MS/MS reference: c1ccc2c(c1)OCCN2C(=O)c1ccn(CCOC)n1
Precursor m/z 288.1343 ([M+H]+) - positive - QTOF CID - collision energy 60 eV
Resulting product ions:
93.0456 9 / 95.0248 100 / 109.0403 10 / 121.0404 10 / 153.0665 10
CCS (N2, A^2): 165.2
